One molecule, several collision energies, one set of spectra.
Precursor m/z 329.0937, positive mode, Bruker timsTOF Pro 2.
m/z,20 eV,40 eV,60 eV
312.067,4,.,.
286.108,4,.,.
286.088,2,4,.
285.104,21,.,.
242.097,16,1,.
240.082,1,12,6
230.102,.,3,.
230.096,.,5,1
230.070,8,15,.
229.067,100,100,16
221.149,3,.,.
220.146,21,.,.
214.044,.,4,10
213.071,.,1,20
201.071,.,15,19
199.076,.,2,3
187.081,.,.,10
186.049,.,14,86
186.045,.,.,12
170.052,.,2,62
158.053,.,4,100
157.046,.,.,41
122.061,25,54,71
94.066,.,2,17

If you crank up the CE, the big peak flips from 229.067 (C14H10FO2+) to 158.053 (C11H7F+).
Adduct	[M+H-NH3]+
Fragments	285.104 C16H14FN2O2+, 242.097 C15H13FNO+, 240.082 C15H11FNO+, 229.067 C14H10FO2+, 213.071 C14H10FO+, 201.071 C13H10FO+, 187.081 C12H10FN+, 186.049 C12H7FO+
Formula	C17H16FN3O4
Smiles	COc1ccc(-c2ccc(C(=O)NC(C(N)=O)C(N)=O)c(F)c2)cc1
